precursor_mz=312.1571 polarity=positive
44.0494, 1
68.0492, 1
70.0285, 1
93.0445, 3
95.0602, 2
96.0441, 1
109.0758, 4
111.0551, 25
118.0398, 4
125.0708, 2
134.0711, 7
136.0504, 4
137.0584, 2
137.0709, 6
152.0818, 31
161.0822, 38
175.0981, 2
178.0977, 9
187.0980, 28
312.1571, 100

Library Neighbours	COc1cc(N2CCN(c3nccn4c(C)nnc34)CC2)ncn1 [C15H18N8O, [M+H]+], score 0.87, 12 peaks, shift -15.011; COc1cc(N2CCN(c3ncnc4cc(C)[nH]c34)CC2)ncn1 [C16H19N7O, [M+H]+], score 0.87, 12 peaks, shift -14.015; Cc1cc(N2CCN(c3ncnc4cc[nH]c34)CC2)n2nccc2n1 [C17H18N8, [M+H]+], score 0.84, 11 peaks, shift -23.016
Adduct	[M+H]+
Formula	C15H17N7O
Fragments	187.0980 C10H11N4+; 161.0822 C8H9N4+; 152.0818 C7H10N3O+
Smiles	COc1cc(N2CCN(c3ccn4nccc4n3)CC2)ncn1
Instrument	Orbitrap ID-X
Collision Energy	NCE 20/45/60 merged
